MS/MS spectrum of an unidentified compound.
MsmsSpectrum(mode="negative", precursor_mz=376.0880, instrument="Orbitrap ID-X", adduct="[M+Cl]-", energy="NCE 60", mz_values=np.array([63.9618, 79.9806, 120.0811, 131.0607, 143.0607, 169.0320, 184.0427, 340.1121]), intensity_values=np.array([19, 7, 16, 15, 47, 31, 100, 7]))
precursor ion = C18H19ClN3O2S-
fragments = 340.1121 C18H18N3O2S-, 184.0427 C8H10NO2S-, 169.0320 C8H9O2S-, 143.0607 C9H7N2-, 131.0607 C8H7N2-, 79.9806 H2NO2S-, 63.9618 O2S-
formula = C18H19N3O2S
rdbe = 11
smiles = Cc1ccc(C)c(S(=O)(=O)N2CC(c3nc4ccccc4[nH]3)C2)c1
